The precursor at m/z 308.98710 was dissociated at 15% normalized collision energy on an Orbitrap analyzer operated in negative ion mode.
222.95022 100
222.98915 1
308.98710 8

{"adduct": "[M-H]-", "formula": "C12H11BrN2O3", "smiles": "CC(Cn1cnc2ccc(Br)cc2c1=O)C(=O)O"}
